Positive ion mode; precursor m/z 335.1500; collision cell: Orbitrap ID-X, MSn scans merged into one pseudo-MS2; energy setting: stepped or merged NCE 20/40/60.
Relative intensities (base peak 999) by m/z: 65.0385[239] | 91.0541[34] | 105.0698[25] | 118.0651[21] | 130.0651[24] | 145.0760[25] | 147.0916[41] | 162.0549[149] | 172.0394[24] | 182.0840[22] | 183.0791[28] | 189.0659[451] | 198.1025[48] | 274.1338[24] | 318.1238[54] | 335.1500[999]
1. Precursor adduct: [M+H]+
2. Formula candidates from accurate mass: C15H23FO7 (-0.2 ppm), C13H25F3O4S (+0.5 ppm), C19H18N4O2 (-0.8 ppm), C9H24F2N6OS2 (+1.8 ppm), C18H22O6 (+3.2 ppm); 28 CHNOPSFCl formulas within 5 ppm
3. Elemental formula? C19H18N4O2
4. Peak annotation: 318.1238 C19H16N3O2+; 198.1025 C12H12N3+; 91.0541 C7H7+
5. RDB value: 13
6. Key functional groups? carboxylic acid, aniline nitrogen, benzene ring, pyrimidine
7. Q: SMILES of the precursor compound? Cc1cc(C)cc(Nc2nccc(Nc3ccc(C(=O)O)cc3)n2)c1
